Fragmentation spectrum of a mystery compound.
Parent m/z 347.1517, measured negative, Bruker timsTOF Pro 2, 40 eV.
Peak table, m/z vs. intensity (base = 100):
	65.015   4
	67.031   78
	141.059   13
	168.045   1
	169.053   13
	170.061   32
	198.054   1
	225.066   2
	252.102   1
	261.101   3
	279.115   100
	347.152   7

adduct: [M-H]-
neutral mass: 348.1586
precursor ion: C20H19N4O2-
fragments: 279.115 C17H15N2O2-, 170.061 C11H8NO-, 67.031 C3H3N2-
formula: C20H20N4O2
rdbe: 13
groups: amide; benzene ring; pyridine; piperidine; pyrazole
smiles: N1(C(=O)c2ccc(-c3ccccc3)[nH]c2=O)CCCC(n2cccn2)C1
